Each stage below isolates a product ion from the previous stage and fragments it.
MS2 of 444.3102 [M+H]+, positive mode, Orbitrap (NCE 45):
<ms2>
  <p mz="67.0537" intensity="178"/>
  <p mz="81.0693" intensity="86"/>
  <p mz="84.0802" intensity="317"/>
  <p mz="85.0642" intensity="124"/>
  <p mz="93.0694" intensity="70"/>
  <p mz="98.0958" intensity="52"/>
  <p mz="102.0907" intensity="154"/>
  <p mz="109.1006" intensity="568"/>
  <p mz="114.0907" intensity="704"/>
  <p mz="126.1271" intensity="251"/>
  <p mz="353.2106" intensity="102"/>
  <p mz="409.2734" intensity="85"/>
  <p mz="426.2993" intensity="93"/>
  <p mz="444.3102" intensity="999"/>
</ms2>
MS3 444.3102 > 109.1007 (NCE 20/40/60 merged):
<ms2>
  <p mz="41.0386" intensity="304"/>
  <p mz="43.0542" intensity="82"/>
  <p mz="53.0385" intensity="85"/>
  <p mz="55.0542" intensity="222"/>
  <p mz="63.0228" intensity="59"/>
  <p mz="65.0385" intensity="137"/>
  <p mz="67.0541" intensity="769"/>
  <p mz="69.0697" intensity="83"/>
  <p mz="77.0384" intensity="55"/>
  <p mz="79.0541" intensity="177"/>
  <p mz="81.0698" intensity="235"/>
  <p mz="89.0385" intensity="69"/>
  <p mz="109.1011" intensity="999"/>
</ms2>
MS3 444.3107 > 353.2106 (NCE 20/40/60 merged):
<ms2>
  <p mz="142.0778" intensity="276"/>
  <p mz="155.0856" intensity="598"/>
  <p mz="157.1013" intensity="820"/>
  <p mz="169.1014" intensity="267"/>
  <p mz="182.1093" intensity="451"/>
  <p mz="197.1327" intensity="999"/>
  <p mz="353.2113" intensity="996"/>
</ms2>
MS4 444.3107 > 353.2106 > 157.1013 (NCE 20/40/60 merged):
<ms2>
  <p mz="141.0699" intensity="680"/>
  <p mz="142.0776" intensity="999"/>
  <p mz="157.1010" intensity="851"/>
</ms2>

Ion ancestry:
C27H42NO4+ -(C19H29NO4)-> C8H13+
C27H42NO4+ -(C4H13NO)-> C23H29O3+ -(C11H16O3)-> C12H13+
Q: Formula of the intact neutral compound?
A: C27H41NO4
Q: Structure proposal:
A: CC1=C2C(O)C3C(CC(=O)C4CC(O)CCC43C)C2CCC12OC1CC(C)CNC1C2C
Q: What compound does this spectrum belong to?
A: Yibeissine
Q: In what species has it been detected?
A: Fritillaria pallidiflora
